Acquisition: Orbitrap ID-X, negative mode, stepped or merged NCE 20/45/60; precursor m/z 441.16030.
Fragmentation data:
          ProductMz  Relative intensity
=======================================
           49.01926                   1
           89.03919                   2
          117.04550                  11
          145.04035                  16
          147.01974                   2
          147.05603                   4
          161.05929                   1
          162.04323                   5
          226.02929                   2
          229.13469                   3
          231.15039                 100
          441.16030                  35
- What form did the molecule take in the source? [M-H]-
- Formulas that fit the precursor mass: C21H34Cl2F2OS (+0.1 ppm), C22H26N4O4S (+0.2 ppm), C25H23ClN6 (+0.7 ppm), C15H32ClN6O3PS (-1.6 ppm), C13H27ClN8O7 (-3.5 ppm); 108 CHNOPSFCl formulas within 5 ppm
- Which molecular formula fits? C22H26N4O4S
- SMILES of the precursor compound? Cc1cccc(CNC(=O)C2CCN(S(=O)(=O)c3ccc(-c4cc(C)[nH]n4)o3)CC2)c1
- Compound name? 1-{[5-(3-METHYL-1H-PYRAZOL-5-YL)FURAN-2-YL]SULFONYL}-N-[(3-METHYLPHENYL)METHYL]PIPERIDINE-4-CARBOXAMIDE
